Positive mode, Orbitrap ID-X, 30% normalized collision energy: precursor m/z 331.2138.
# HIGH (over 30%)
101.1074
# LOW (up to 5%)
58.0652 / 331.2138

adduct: [M+H]+
neutral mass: 330.2056
candidate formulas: C11H26N10S (+0.8 ppm), C10H28ClFN8O (+2.0 ppm), C17H31ClN2O2 (-2.7 ppm), C18H26N4O2 (+2.9 ppm), C15H30ClF3N2 (+4.7 ppm); 11 CHNOPSFCl formulas within 5 ppm
formula: C18H26N4O2
smiles: C1(CNC(=O)N2CCN(C)CC2)CC(=O)N(Cc2ccccc2)C1
